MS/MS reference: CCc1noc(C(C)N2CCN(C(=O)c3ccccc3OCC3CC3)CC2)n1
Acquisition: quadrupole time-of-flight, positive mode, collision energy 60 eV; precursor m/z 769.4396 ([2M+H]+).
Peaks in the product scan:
113.1077 | 22 / 121.0291 | 10 / 133.0275 | 4 / 147.0809 | 6 / 167.1541 | 3 / 175.0753 | 11 / 233.1292 | 100 / 287.1763 | 38 / 385.2237 | 6
